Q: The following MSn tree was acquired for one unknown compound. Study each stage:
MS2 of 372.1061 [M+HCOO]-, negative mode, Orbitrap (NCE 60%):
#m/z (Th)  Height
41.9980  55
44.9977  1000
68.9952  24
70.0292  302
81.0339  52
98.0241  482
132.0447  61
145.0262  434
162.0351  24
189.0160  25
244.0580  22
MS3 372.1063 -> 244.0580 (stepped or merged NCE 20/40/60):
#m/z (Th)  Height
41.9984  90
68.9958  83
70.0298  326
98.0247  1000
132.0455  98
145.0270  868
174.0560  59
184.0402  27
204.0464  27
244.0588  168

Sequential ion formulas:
C17H17F3NO5- -(C3H9FO4)-> C14H8F2NO-
Formula: C16H16F3NO3
Smiles: CC(O)(CNC(=O)c1ccccc1C(F)(F)F)Cc1ccco1
